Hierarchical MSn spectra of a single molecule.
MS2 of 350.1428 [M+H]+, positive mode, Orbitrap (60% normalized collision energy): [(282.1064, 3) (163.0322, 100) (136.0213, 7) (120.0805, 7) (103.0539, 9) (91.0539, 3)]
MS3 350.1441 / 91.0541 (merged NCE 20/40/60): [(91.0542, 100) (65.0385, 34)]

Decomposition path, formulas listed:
C19H20N5S+, minus C12H13N5S gives C7H7+
Formula: C19H19N5S
Smiles: Cc1nc(NCc2ccccc2Cn2ccnc2)c2c(C)csc2n1
